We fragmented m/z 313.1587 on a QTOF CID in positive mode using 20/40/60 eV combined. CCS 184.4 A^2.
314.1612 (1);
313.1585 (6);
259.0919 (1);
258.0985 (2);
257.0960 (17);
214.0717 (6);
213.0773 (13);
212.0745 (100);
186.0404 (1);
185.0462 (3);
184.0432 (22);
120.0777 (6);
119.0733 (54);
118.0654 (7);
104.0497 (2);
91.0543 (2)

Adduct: [M+H]+
Formula: C15H24N2O3S
Name: N-tert-butyl-2-{[4-(ethanesulfonyl)phenyl](methyl)amino}acetamide
Smiles: CCS(=O)(=O)c1ccc(N(C)CC(=O)NC(C)(C)C)cc1
